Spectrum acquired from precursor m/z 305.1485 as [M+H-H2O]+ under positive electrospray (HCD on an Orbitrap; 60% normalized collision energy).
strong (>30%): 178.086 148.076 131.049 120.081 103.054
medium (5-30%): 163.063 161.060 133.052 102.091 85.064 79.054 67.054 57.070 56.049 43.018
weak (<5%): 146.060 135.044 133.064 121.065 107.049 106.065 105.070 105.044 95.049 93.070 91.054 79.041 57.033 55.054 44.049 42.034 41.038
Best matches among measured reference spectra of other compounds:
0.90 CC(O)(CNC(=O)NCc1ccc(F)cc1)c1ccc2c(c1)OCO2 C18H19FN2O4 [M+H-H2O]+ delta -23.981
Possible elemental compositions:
C16H25ClF2O2 (+2.1 ppm), C16H22N2O5 (-3.4 ppm), C12H18F4N6 (-3.5 ppm), C16H28ClFOS (-4.8 ppm); 19 CHNOPSFCl formulas within 5 ppm
MolecularFormula:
C16H22N2O5
The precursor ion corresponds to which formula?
C16H21N2O4+
What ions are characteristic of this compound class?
57.070 = butyl cation
Any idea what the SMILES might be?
CC(O)(CNC(=O)NC1CCOCC1)c1ccc2c(c1)OCO2
